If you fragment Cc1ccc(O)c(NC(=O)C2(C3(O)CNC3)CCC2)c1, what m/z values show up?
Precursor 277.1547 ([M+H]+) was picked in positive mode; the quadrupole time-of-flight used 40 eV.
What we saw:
(174.092,16.4) [C11H12NO+]
(188.071,19.5) [C11H10NO2+]
(201.102,47.0) [C12H13N2O+]
(213.103,10.5) [C13H13N2O+]
(218.105,9.2) [C12H14N2O2+]
(219.113,27.4) [C12H15N2O2+]
(249.124,100.0) [C13H17N2O3+]
